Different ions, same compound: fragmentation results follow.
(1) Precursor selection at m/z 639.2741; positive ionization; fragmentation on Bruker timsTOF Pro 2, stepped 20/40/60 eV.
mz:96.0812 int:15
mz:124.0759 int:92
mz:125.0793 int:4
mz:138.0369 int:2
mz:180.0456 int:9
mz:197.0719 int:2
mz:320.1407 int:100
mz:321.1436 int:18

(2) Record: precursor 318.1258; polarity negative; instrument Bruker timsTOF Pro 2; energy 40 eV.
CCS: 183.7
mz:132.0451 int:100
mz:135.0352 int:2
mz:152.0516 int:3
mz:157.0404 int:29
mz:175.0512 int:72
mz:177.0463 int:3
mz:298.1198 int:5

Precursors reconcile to 319.1334 from 639.2741 as [2M+H]+, 319.1331 from 318.1258 as [M-H]-.
FORMULA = C16H18FN3O3
FRAGMENTS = from the [2M+H]+ precursor, 320.1407 C16H19FN3O3+, 180.0456 C9H7FNO2+, 124.0759 C7H10NO+, 96.0812 C6H10N+
SMILES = C1CC1N1CC(NC(=O)c2ccc(NC(C)=O)c(F)c2)CC1=O
